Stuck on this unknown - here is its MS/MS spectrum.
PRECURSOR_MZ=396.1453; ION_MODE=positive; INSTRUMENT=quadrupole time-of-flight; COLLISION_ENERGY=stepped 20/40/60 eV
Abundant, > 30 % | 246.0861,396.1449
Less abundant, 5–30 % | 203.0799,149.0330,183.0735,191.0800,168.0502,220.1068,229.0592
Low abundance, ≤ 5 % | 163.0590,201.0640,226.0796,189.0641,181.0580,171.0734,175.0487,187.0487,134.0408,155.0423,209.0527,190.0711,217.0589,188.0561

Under [M+H]+, neutral M equals 396.1453 - 1.0073 = 395.1380 Da.
Of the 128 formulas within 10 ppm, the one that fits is C18H17F4N5O (+2.8 ppm, RDBE 11).
Product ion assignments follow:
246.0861 C10H11F3N3O+, loss of C8H7FN2
229.0592 C10H8F3N2O+, loss of C8H10FN3
226.0796 C10H10F2N3O+, loss of C8H8F2N2
201.0640 C9H8F3N2+, loss of C9H10FN3O
Assign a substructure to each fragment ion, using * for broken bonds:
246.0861 *C(=O)N1CCCC(c2ncc(C(F)(F)F)[nH]2)C1
201.0640 *CCCC(C*)c1ncc(C(F)(F)F)[nH]1
Compound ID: N-[(4-cyano-3-fluorophenyl)methyl]-3-[5-(trifluoromethyl)-1H-imidazol-2-yl]piperidine-1-carboxamide; molecular formula C18H17F4N5O; SMILES N#Cc1ccc(CNC(=O)N2CCCC(c3ncc(C(F)(F)F)[nH]3)C2)cc1F
